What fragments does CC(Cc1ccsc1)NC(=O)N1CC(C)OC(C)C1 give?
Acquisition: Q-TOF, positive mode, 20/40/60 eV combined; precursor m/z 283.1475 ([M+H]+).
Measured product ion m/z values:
84.0449 14
91.0544 2
97.0113 39
98.0973 33
114.0920 5
116.1076 78
125.0419 18
142.0863 100
159.1142 7
185.1237 2
185.1285 6
283.1470 20
